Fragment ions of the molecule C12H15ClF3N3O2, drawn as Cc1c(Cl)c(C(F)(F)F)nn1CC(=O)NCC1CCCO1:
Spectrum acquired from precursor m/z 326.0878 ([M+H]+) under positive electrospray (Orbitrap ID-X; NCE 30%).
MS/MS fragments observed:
- +++ [over 30%]: 67.0538 [C5H7+]; 85.0644 [C5H9O+]; 242.0302 [C7H8ClF3N3O+]
- ++ [5 to 30%]: 55.0539 [C4H7+]; 57.0695 [C4H9+]; 84.0803 [C5H10N+]; 197.0082 [C6H5ClF3N2+]
